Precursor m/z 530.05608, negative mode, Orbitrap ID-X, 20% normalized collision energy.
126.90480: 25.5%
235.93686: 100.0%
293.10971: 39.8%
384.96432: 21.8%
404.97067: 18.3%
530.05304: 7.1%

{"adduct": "[M-H]-", "formula": "C21H21F3IN3O2", "fragments": "235.93686 C6H4FIN-; 126.90480 I-", "class": "Benzenoids > Benzene and substituted derivatives > Benzoic acids and derivatives", "smiles": "O=C(c1ccc(F)c(F)c1Nc1ccc(I)cc1F)N1CC(O)(C2CCCCN2)C1", "name": "Cobimetinib"}
